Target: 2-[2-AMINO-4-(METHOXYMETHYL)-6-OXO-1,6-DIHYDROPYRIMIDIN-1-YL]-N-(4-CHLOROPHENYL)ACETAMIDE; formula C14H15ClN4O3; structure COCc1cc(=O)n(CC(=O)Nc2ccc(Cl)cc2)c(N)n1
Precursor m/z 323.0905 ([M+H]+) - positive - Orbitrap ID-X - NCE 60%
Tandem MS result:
**Abundant, 30-100%** 55.0175, 136.0504 [C6H6N3O+]
**Less abundant, 5-30%** 82.0284, 100.0390, 108.0553 [C5H6N3+], 168.0768 [C7H10N3O2+], 182.0562 [C7H8N3O3+]
**Low abundance, 0-5%** 154.0609 [C6H8N3O2+]
